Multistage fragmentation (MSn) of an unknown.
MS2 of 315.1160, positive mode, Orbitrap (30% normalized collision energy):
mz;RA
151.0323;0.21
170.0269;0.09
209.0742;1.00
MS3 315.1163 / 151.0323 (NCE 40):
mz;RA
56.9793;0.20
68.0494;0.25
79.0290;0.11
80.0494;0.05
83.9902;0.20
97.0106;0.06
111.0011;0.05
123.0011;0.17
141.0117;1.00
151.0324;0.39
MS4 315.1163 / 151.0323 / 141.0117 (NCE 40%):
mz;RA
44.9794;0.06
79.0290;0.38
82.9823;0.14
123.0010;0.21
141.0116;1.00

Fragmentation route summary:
C17H19N2O2S+, minus C10H12O2 gives C7H7N2S+
Q: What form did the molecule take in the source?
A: [M+H]+
Q: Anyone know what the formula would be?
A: C17H18N2O2S
Q: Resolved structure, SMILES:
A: C1CC1c1nc(C(=O)N2Cc3ccccc3OCC2C)cs1
